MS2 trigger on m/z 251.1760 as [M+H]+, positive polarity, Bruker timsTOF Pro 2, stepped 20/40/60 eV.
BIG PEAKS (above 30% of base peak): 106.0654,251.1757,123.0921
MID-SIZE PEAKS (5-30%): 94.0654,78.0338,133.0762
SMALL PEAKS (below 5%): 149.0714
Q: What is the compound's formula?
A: C14H22N2O2
Q: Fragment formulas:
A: 149.0714 C8H9N2O+, 133.0762 C8H9N2+, 123.0921 C7H11N2+, 106.0654 C7H8N+, 94.0654 C6H8N+, 78.0338 C5H4N+
Q: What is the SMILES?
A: CCC(C)(C)C(O)C(=O)NCCc1ccccn1
Q: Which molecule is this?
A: 2-hydroxy-3,3-dimethyl-N-[2-(pyridin-2-yl)ethyl]pentanamide
